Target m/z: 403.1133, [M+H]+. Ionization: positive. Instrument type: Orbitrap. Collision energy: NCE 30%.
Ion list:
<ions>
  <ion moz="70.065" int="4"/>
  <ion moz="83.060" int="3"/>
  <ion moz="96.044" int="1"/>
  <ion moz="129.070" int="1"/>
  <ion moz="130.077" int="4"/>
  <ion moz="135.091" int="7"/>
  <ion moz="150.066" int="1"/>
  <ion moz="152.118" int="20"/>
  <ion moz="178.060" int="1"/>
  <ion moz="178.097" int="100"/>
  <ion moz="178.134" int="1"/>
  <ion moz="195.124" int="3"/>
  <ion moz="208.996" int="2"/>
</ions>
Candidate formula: C19H23BrN4O. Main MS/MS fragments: 178.097 C9H12N3O+, 152.118 C8H14N3+, 135.091 C8H11N2+. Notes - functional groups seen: urea, benzene ring, pyrrolidine, pyrazole, aryl bromide. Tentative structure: Cc1cnn(C2CCN(C(=O)NCC3(c4cccc(Br)c4)CC3)C2)c1.
